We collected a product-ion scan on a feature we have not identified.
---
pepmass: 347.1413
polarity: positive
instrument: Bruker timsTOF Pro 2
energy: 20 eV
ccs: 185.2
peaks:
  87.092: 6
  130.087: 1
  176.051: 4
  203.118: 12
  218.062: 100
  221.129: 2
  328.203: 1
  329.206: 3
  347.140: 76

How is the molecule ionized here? [M+H]+. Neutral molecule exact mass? 346.1329. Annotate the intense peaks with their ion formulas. 218.062 C12H9FNO2+; 176.051 C10H7FNO+. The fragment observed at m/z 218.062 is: C12H9FNO2+. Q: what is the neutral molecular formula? C18H19FN2O4. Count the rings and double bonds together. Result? 10. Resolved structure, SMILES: O=C(O)C1CCN(C(=O)CCc2ncc(-c3ccc(F)cc3)o2)CC1.
